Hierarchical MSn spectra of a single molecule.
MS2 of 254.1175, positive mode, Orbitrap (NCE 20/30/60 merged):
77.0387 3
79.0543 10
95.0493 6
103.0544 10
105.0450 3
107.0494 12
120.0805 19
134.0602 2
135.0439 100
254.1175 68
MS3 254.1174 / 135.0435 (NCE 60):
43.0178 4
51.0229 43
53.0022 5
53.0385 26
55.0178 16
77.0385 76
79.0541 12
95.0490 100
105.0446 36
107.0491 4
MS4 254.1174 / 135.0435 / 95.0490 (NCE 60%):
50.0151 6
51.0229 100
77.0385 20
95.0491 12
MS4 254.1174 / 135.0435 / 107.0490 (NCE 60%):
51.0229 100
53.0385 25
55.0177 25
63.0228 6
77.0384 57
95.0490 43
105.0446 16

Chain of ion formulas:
C16H16NO2+, minus C8H9N gives C8H7O2+, minus C2O gives C6H7O+
C16H16NO2+, minus C8H9N gives C8H7O2+, minus CO gives C7H7O+
How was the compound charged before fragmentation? [M+H]+. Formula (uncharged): C16H15NO2. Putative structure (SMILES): Cc1ccc(C2=NC(c3ccccc3)CO2)c(O)c1.
